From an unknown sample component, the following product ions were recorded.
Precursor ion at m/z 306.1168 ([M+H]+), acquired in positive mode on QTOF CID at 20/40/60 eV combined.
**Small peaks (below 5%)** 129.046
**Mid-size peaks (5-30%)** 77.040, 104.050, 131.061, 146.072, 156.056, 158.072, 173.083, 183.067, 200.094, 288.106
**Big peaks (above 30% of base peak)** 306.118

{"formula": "C14H13F2N5O", "groups": "benzene ring", "smiles": "FC(F)CCc1nc(Cc2nncn2-c2ccccc2)no1"}
